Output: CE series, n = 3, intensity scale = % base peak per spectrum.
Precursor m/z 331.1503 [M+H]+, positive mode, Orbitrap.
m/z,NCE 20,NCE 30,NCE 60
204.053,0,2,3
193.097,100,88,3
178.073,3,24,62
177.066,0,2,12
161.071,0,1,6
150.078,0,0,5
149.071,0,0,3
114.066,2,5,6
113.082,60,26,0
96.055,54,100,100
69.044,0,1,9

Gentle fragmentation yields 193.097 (C10H13N2O2+) as the main ion, while stronger fragmentation makes 96.055 (C4H6N3+) the main ion.
{"fragments": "193.097 C10H13N2O2+, 177.066 C9H9N2O2+, 113.082 C4H9N4+, 96.055 C4H6N3+", "formula": "C15H18N6O3", "smiles": "COc1cc2c(cc1NC(=O)NCc1cnn(C)n1)NC(=O)CC2"}
